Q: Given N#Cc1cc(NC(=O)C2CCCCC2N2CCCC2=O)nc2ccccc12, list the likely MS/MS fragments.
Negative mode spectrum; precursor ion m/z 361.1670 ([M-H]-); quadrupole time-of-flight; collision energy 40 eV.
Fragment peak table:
84.046 (17, C4H6NO-), 141.046 (3, C9H5N2-), 168.057 (14, C10H6N3-), 169.041 (3, C10H5N2O-), 195.044 (6), 233.109 (2, C16H13N2-), 247.075 (5), 248.083 (4, C15H10N3O-), 249.104 (2, C16H13N2O-), 258.104 (3, C17H12N3-), 260.096 (5, C17H12N2O-), 276.115 (100, C17H14N3O-), 361.168 (5, C21H21N4O2-)
CCS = 191.2
